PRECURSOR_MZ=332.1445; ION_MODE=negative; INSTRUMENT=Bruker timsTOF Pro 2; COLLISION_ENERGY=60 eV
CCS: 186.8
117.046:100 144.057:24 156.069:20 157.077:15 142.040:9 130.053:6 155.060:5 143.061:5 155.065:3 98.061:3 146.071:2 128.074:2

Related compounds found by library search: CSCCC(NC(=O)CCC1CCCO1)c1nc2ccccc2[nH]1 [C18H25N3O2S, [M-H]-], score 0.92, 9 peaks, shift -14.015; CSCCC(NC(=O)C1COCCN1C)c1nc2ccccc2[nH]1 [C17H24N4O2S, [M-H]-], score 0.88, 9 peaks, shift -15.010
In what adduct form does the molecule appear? [M-H]-
What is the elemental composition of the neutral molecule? C17H23N3O2S
Annotated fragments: 156.069 C10H8N2-, 144.057 C8H6N3-, 117.046 C7H5N2-
rdbe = 8
Translate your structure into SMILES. CSCCC(NC(=O)C1CCOCC1)c1nc2ccccc2[nH]1
State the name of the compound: N-[1-(1H-1,3-benzodiazol-2-yl)-3-(methylsulfanyl)propyl]oxane-4-carboxamide
